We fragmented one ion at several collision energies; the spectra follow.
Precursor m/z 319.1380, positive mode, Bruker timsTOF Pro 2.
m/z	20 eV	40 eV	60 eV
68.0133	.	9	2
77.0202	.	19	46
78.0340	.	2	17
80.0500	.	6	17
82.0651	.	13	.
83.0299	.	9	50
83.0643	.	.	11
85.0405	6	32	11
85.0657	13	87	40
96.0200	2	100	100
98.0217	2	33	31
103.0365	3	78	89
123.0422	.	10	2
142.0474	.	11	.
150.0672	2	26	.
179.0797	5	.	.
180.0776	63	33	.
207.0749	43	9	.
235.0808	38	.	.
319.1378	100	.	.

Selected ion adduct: [M+H]+
What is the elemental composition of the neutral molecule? C13H17F3N4O2
Structure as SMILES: O=C(NC(C1CC1)C(F)(F)F)c1cn(C2CCOCC2)nn1
